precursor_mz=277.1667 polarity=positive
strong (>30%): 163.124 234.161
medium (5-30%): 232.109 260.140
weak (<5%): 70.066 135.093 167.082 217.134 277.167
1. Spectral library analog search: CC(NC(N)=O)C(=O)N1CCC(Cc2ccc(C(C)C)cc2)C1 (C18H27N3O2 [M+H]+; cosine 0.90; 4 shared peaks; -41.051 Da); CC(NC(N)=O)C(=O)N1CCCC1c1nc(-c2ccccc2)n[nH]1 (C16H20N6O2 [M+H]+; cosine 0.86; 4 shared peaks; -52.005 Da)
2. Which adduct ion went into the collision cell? [M+H]+
3. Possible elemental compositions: C14H20N4O2 (+2.9 ppm), C9H21ClN8 (+6.0 ppm), C9H20F4N4O (+7.6 ppm); 9 CHNOPSFCl formulas within 10 ppm
4. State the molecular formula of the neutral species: C14H20N4O2
5. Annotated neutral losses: H3N (ammonia) to 260.140, CHNO (isocyanic acid) to 234.161
6. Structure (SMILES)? CC(NC(N)=O)C(=O)N1CCC(Nc2ccccc2)C1
7. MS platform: Bruker timsTOF Pro 2
8. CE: 20 eV
9. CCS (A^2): 161.9
